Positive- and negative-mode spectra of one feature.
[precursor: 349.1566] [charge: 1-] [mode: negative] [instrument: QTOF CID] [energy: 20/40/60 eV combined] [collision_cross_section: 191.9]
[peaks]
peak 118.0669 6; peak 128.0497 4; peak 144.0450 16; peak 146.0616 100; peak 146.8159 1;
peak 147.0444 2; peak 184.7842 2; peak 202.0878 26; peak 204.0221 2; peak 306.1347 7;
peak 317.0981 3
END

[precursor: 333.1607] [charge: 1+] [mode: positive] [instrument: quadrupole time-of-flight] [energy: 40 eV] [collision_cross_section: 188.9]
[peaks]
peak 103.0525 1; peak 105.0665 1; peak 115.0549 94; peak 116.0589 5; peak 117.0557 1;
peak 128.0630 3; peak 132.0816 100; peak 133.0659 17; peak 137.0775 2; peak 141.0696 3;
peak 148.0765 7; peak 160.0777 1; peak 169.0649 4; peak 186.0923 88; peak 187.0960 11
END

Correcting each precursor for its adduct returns 350.1639 from 349.1566 as [M-H]-, 350.1640 from 333.1607 as [M+H-H2O]+.
1. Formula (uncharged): C21H22N2O3
2. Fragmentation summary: from the [M+H-H2O]+ precursor, 186.0923 C12H12NO+; 148.0765 C9H10NO+; 133.0659 C9H9O+; 132.0816 C9H10N+; 115.0549 C9H7+
3. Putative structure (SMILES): O=C(CCN1C(=O)CCc2ccccc21)NC1c2ccccc2CC1O
